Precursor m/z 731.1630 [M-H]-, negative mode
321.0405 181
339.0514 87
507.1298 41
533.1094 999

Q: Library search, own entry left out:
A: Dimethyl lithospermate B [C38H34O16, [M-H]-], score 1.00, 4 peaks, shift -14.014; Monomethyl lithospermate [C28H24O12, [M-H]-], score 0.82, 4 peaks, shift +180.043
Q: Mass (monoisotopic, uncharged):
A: 732.1690
Q: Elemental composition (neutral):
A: C37H32O16
Q: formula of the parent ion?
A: C37H31O16-
Q: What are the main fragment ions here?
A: 533.1094 C28H21O11-, 339.0514 C18H11O7-, 321.0405 C18H9O6-
Q: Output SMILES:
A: C(=O)(O)C(Cc1ccc(O)c(O)c1)OC(=O)C=Cc1ccc(O)c2c1C(C(=O)OC(Cc1ccc(O)c(O)c1)C(=O)OC)C(c1ccc(O)c(O)c1)O2
Q: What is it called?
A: 9''-Methyl salvianolate B
Q: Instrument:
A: Orbitrap ID-X
Q: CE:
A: 20% (normalized)
